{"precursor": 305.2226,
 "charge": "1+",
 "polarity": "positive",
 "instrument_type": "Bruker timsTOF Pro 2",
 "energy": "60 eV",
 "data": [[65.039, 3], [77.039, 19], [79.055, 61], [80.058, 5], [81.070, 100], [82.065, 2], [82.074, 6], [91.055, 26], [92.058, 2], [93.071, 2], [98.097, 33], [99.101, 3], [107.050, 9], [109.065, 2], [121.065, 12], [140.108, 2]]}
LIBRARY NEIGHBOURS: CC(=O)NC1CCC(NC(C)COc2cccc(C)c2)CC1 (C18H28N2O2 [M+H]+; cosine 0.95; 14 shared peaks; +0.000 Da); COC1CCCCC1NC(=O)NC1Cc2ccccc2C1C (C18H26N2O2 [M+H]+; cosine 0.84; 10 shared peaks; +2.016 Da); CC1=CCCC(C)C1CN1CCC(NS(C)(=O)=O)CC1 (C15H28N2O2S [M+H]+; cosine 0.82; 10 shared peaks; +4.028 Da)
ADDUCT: [M+H]+
CANDIDATE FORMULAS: C18H28N2O2 (+0.8 ppm), C16H33O3P (-4.6 ppm), C17H33ClO2 (-5.2 ppm), C16H27F3N2 (+8.8 ppm), C14H24N8 (+9.6 ppm); 9 CHNOPSFCl formulas within 10 ppm
FORMULA: C18H28N2O2
SMILES: CC(=O)NC1CCC(NC(C)COc2ccccc2C)CC1
